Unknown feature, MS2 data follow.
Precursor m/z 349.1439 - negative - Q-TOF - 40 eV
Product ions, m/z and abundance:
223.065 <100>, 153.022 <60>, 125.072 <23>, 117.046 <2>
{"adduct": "[M-H]-", "formula": "C17H23ClN4O2", "groups": "amide, aniline nitrogen, benzene ring, aryl chloride", "name": "N-(3-{[(5-tert-butyl-1,2,4-oxadiazol-3-yl)methyl]amino}-4-chlorophenyl)butanamide", "smiles": "CCCC(=O)Nc1ccc(Cl)c(NCc2noc(C(C)(C)C)n2)c1"}
